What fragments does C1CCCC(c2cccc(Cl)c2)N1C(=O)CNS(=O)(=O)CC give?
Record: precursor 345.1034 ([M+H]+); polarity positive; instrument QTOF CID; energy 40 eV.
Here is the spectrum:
115.0550 6 C9H7+
116.0627 3 C9H8+
122.0279 25 C3H8NO2S+
125.0160 100 C7H6Cl+
128.0626 4 C10H8+
129.0709 8 C10H9+
143.0860 11 C11H11+
144.0944 26 C11H12+
151.0315 32 C9H8Cl+
163.0318 25
177.0470 3 C11H10Cl+
179.0633 51
194.0739 3 C11H13ClN+
196.0897 77 C11H15ClN+
222.0680 4 C12H13ClNO+
